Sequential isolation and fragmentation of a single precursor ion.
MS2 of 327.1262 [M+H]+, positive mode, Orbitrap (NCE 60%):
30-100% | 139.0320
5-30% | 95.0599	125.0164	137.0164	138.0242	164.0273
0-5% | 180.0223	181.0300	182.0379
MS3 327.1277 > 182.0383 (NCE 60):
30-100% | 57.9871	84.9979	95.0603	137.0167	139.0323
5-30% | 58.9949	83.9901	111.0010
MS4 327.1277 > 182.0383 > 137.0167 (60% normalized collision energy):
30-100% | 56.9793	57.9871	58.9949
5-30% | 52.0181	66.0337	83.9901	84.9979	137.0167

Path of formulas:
C17H19N4OS+ -(C10H11N)-> C7H8N3OS+ -(CH3NO)-> C6H5N2S+
Deduce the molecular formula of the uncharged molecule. C17H18N4OS
Best-matching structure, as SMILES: Cc1nc2sccn2c1C(=O)NN=Cc1ccc(C(C)C)cc1
